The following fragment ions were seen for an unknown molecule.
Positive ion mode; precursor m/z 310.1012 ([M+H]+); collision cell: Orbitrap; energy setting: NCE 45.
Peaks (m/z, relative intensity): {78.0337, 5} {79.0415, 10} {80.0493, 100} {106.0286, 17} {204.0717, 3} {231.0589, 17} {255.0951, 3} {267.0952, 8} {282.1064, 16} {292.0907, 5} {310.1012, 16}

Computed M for [M+H]+: 310.1012 - 1.0073 = 309.0939
24 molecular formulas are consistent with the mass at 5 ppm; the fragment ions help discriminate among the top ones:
C12H18F2NO4P -0.7 ppm, 94%
C11H14F3N3O4 +0.9 ppm, 100%
C17H15N3OS +1.1 ppm, 100%
C16H17ClFNO2 +2.4 ppm, 100%
C15H17FNO3P +3.0 ppm, 91%
Coverage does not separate C17H15N3OS from C11H14F3N3O4; the formula is C17H15N3OS (+1.1 ppm, RDBE 12).
Fragment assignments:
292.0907 C17H14N3S+, loss of water (H2O)
282.1064 C16H16N3S+, loss of carbon monoxide (CO)
231.0589 C12H11N2OS+, loss of C5H5N
106.0286 C6H4NO+, loss of C11H12N2S
80.0493 C5H6N+, loss of C12H10N2OS
79.0415 C5H5N+, loss of C12H11N2OS
78.0337 C5H4N+, loss of C12H12N2OS
Explained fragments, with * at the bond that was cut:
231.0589 *C(=O)Nc1nc(-c2ccc(C)c(C)c2)cs1
106.0286 *C(=O)c1ccncc1
80.0493 *c1ccncc1
79.0415 *c1ccncc1
Formula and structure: C17H15N3OS; Cc1ccc(-c2csc(NC(=O)c3ccncc3)n2)cc1C
